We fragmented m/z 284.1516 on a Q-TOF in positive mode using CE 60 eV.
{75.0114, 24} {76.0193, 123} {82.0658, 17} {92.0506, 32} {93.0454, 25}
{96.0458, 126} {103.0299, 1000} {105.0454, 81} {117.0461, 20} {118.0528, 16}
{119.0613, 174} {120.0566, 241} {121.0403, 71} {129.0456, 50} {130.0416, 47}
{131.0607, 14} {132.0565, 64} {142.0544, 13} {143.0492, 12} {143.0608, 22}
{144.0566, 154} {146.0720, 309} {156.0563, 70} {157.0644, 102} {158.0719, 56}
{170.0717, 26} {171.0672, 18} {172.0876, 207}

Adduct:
[M+H]+
Formulas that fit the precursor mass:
C15H17N5O (+3.6 ppm), C11H23ClFN3O2 (-6.9 ppm), C12H27ClNO2P (-8.7 ppm); 18 CHNOPSFCl formulas within 10 ppm
Neutral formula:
C15H17N5O
Formula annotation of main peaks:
146.0720 C8H8N3+; 120.0566 C6H6N3+; 103.0299 C6H3N2+
Ring/double-bond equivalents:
10
Contained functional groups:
tertiary amine; nitrile; pyridine; piperazine
Best-matching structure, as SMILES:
C(#N)c1ccc(N2CCN(Cc3cc(C)no3)CC2)nc1
